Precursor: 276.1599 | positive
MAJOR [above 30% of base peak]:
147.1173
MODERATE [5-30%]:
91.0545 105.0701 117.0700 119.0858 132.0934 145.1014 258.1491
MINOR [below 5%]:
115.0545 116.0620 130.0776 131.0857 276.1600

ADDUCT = [M+H]+
NEUTRAL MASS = 275.1521
FORMULA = C16H21NO3
DIAGNOSTIC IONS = 91.0545 = benzyl/tropylium
SMILES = Cc1cc(C)c(CCNC(=O)C2(C(=O)O)CC2)c(C)c1
INSTRUMENT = Bruker timsTOF Pro 2
COLLISION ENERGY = 20/40/60 eV combined
CCS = 161.5
